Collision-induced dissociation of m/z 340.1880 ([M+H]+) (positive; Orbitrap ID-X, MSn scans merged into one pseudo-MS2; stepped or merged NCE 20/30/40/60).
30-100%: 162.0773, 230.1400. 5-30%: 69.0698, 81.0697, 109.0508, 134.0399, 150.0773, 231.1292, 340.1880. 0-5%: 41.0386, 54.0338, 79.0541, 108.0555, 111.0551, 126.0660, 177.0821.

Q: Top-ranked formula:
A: C17H21N7O
Q: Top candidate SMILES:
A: Cc1cc(OCC2CCN(c3cc(C)nc4ncnn34)CC2)ncn1
